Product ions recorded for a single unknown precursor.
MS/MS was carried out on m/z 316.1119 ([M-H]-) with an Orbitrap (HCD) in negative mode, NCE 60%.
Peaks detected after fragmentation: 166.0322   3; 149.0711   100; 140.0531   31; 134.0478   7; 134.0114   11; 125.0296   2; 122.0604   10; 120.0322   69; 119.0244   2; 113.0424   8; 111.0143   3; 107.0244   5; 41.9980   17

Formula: C16H19N3O2S
Smiles: c1(C)sc(NC(=O)Nc2ccc(C)cc2)c(C(N)=O)c1CC
